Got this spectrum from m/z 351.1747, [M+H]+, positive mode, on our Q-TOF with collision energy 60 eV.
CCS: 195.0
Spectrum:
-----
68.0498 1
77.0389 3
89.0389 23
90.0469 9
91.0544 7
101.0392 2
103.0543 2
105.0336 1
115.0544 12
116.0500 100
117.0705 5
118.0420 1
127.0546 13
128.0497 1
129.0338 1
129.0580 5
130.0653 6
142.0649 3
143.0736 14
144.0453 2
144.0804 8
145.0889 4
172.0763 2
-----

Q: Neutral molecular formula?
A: C18H26N2O3S
Q: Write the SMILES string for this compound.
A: CCCCS(=O)(=O)N(Cc1ccc(C(=O)NC2CC2)cc1)C1CC1
